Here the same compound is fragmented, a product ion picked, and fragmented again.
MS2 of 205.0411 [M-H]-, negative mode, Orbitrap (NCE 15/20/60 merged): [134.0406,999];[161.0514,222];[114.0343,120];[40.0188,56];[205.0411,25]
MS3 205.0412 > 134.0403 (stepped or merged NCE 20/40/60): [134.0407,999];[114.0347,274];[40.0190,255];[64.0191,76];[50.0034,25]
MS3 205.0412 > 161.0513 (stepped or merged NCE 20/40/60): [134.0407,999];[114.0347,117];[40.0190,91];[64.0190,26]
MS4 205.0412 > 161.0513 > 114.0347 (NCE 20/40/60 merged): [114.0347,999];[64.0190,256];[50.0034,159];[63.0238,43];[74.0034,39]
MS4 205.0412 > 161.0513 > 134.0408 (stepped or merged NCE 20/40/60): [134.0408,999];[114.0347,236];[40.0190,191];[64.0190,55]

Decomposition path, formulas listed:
C10H6FN2O2- -(CO2)-> C9H6FN2- -(CH2FN)-> C8H4N-
C10H6FN2O2- -(CO2)-> C9H6FN2- -(CHN)-> C8H5FN-
FORMULA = C10H7FN2O2
NAME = 5-FLUORO-2-(1H-PYRAZOL-1-YL)BENZOIC ACID
SMILES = c1ccnn1-c1ccc(F)cc1C(=O)O
